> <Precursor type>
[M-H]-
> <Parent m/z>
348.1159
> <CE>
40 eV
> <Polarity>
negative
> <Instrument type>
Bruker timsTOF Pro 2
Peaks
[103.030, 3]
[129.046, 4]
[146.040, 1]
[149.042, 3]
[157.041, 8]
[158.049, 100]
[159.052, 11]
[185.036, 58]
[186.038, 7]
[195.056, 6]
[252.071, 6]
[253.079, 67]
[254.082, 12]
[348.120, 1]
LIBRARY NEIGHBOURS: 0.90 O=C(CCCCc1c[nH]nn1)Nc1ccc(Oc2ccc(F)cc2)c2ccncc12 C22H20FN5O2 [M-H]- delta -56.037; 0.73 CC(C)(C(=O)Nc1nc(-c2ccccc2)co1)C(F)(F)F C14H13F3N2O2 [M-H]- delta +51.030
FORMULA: C20H16FN3O2
PRECURSOR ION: C20H15FN3O2-
FRAGMENTS: 253.079 C15H10FN2O-, 195.056 C12H7N2O-, 185.036 C10H5N2O2-, 158.049 C9H6N2O-, 157.041 C9H5N2O-
SMILES: N#CCCCC(=O)Nc1ccc(Oc2ccc(F)cc2)c2ccncc12
NAME: 4-cyano-N-[5-(4-fluorophenoxy)isoquinolin-8-yl]butanamide
